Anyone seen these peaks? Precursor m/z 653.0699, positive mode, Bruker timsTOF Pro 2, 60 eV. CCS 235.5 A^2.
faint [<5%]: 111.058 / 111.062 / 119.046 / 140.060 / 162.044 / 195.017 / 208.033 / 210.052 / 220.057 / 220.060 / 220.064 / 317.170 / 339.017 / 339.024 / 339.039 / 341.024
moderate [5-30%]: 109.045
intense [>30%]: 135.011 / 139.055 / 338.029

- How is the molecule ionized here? [2M+Na]+
- What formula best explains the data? C13H14FNO3S2
- functional_groups: sulfone; methoxy; benzene ring; thiazole; aryl fluoride
- Tentative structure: COc1ccc(F)cc1CS(=O)(=O)Cc1csc(C)n1
- Compound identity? 4-{[(5-fluoro-2-methoxyphenyl)methanesulfonyl]methyl}-2-methyl-1,3-thiazole
